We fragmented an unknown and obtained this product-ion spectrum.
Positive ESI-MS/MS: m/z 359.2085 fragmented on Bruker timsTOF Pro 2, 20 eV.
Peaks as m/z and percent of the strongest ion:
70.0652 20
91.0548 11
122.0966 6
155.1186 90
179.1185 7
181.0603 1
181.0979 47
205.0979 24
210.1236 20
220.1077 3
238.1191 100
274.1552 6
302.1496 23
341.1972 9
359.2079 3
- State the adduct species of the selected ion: [M+H]+
- Formula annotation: C19H26N4O3
- What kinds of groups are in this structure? amide, urea, benzene ring, pyrrolidine
- Structure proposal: CN(Cc1ccccc1)C(=O)CNC(=O)N1CCCC1C(=O)NC1CC1
